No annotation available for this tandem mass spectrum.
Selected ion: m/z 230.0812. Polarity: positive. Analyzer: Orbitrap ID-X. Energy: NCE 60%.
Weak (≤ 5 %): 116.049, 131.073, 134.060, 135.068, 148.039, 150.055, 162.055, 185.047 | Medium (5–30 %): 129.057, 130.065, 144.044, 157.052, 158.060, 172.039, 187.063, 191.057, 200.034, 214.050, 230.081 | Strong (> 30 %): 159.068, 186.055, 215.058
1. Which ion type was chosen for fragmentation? [M+H]+
2. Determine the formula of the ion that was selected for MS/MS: C13H12NO3+
3. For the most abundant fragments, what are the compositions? 215.058 C12H9NO3+; 187.063 C11H9NO2+; 186.055 C11H8NO2+
4. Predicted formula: C13H11NO3
5. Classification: Quinolines and derivatives
6. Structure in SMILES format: n1c2cc(OC)ccc2c(OC)c2ccoc12
7. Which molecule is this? Evolitrine
8. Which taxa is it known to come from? Sarcomelicope argyrophylla, Drummondita calida, Boronia pinnata, Almeidea rubra and 10 more
